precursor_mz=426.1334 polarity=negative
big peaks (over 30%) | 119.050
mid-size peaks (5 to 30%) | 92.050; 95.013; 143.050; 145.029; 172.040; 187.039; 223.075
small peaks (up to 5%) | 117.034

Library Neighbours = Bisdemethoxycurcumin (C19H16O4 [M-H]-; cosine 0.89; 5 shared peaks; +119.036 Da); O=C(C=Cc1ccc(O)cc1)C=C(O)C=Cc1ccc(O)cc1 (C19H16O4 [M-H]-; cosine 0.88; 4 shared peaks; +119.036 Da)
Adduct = [M-H]-
Candidate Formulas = C14H28Cl2N7O2P (-2.9 ppm), C26H21NO5 (-3.0 ppm), C11H23Cl2F4N9 (+4.0 ppm), C16H24F3N3O5S (+4.2 ppm); 93 CHNOPSFCl formulas within 5 ppm
Formula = C26H21NO5
Rdbe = 17
Name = CMC2.24
Smiles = O=C(C=Cc1ccc(O)cc1)C(C(=O)C=Cc1ccc(O)cc1)C(=O)Nc1ccccc1
Instrument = Orbitrap ID-X
Collision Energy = NCE 60
